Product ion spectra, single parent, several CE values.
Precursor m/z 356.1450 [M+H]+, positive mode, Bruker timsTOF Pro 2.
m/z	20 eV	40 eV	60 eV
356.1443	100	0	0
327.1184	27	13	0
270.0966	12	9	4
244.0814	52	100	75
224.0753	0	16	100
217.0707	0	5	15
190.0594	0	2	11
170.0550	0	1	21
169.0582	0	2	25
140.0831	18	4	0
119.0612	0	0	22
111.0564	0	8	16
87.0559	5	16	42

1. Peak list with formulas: 327.1184 C13H14F3N6O+, 270.0966 C11H11F3N5+, 244.0814 C9H9F3N5+, 217.0707 C8H8F3N4+, 140.0831 C6H10N3O+, 111.0564 C5H7N2O+, 87.0559 C3H7N2O+
2. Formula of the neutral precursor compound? C14H16F3N7O
3. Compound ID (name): 1-{1-[7,8-dimethyl-3-(trifluoromethyl)-[1,2,4]triazolo[4,3-b]pyridazin-6-yl]azetidin-3-yl}imidazolidin-2-one
4. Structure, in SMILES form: Cc1c(N2CC(N3CCNC3=O)C2)nn2c(C(F)(F)F)nnc2c1C
